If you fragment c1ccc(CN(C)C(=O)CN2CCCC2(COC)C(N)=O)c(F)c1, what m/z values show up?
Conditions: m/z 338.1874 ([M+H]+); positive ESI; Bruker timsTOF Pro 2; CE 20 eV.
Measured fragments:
114.0921:10[C6H12NO+] 126.0920:3[C7H12NO+] 140.0880:3[C8H11FN+] 171.1136:34[C8H15N2O2+] 293.1665:100[C16H22FN2O2+] 306.1609:5[C16H21FN3O2+] 338.1879:28[C17H25FN3O3+]
Collision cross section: 176.9
